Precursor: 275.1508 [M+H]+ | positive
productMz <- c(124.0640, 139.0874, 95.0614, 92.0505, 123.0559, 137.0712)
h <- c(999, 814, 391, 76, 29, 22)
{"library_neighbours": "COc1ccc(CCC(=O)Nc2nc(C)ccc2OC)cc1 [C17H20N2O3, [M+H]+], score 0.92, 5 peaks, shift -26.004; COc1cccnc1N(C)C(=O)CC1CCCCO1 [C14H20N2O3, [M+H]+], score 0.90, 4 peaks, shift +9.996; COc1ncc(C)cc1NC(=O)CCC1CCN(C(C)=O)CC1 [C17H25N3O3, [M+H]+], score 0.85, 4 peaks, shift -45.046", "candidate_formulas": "C6H20ClFN8O (+0.9 ppm), C14H18N4O2 (+2.0 ppm), C12H23N2O3P (-4.0 ppm); 12 CHNOPSFCl formulas within 10 ppm", "formula": "C14H18N4O2", "fragments": "139.0874 C7H11N2O+; 124.0640 C6H8N2O+; 95.0614 C5H7N2+", "smiles": "C(Cc1cnn(C)c1)C(=O)Nc1nc(C)ccc1OC", "name": "N-(3-methoxy-6-methylpyridin-2-yl)-3-(1-methyl-1H-pyrazol-4-yl)propanamide", "instrument": "Bruker timsTOF Pro 2", "collision_energy": "40 eV", "ccs": "159.8"}
